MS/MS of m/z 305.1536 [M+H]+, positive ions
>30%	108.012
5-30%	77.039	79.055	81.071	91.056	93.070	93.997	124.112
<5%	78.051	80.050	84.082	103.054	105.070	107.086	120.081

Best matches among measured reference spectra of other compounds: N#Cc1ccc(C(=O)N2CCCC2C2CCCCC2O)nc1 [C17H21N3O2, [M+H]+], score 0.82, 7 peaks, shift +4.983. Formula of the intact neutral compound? C13H24N2O4S. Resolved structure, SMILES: CN(C)S(=O)(=O)NC(C(=O)O)C(C1CCC1)C1CCC1. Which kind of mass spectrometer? Bruker timsTOF Pro 2. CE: 60 eV. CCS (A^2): 167.0.
